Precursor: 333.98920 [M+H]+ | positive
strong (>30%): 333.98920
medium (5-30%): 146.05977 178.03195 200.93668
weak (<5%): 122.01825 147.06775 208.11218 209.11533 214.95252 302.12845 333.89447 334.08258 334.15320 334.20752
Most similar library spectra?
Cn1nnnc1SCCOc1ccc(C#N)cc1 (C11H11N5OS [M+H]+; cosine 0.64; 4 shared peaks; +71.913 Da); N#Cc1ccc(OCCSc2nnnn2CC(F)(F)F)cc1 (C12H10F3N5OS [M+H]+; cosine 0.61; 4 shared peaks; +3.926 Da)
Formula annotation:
C15H12BrNOS
Can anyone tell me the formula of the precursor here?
C15H13BrNOS+
Structure, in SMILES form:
Brc1ccc(SCCc2nc3ccccc3o2)cc1
Which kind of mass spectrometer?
Orbitrap ID-X
CE:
NCE 20
